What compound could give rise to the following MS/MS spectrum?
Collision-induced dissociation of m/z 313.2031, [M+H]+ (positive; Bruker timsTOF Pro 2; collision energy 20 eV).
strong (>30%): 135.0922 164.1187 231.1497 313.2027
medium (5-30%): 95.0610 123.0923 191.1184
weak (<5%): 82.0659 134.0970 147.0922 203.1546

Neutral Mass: 312.1950
Precursor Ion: C18H25N4O+
Fragments: 231.1497 C14H19N2O+, 164.1187 C9H14N3+, 135.0922 C8H11N2+
Formula: C18H24N4O
Rdbe: 9
Groups: amide, tertiary amine, benzene ring, pyrrolidine, pyrazole
Smiles: Cc1cc(C)cc(NC(=O)CN2CCCC2c2ccnn2C)c1
